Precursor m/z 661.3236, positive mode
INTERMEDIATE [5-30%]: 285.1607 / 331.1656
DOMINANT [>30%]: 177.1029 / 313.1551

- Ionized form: [2M+H]+
- Assigned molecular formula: C18H22N2O4
- Translate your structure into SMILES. O=C(CC1(C(=O)O)CCCC1)Nc1cccc(N2CCCC2=O)c1
- Which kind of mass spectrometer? Bruker timsTOF Pro 2
- Which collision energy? 40 eV
- CCS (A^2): 247.1
